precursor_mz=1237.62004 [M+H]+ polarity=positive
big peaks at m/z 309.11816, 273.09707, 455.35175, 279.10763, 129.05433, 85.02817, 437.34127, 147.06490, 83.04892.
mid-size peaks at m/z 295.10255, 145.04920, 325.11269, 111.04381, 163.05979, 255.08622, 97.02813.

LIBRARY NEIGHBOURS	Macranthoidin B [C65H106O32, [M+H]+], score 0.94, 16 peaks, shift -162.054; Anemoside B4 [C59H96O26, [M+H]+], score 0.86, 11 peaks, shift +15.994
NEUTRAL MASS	1236.6139
FORMULA	C59H96O27
PRECURSOR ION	C59H97O27+
FRAGMENTS	309.11816 C12H21O9+, 279.10763 C11H19O8+, 273.09707 C12H17O7+, 129.05433 C6H9O3+, 85.02817 C4H5O2+
CLASS	Prenol lipids
GROUPS	ester, alcohol, glycoside
SMILES	CC1OC(OC2C(OC3CCC4(C)C(CCC5(C)C4CC=C4C6CC(C)(C)CCC6(C(=O)OC6OC(COC7OC(CO)C(O)C(O)C7O)C(O)C(O)C6O)CCC45C)C3(C)CO)OCC(O)C2O)C(O)C(OC2OC(CO)C(O)C(O)C2O)C1O
NAME	Macranthoidin A
MAIN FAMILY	Caprifoliaceae
INSTRUMENT	Orbitrap ID-X, MSn scans merged into one pseudo-MS2
COLLISION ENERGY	merged NCE 15/20/40/60
